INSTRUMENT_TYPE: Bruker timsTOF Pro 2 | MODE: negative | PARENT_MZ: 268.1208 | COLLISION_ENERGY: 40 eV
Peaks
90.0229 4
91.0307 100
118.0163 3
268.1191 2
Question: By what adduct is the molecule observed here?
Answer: [M-H]-
Question: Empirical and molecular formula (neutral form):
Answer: C14H15N5O
Question: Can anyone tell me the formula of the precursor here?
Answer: C14H14N5O-
Question: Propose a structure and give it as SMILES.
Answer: N#Cc1cc(C(=O)NCC2CCc3nccn3C2)c[nH]1
